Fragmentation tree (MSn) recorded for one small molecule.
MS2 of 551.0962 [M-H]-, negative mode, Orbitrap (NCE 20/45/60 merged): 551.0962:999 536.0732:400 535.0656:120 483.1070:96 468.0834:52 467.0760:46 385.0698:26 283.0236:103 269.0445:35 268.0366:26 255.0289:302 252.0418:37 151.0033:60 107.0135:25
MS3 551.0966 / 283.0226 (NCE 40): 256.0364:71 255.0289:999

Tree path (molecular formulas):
C31H19O10-, minus C16H12O4 gives C15H7O6-
Formula: C31H20O10
Name: 4'-O-Methylochnaflavone
Smiles: COc1ccc(-c2cc(=O)c3c(O)cc(O)cc3o2)cc1Oc1ccc(-c2cc(=O)c3c(O)cc(O)cc3o2)cc1
Main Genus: Ochna
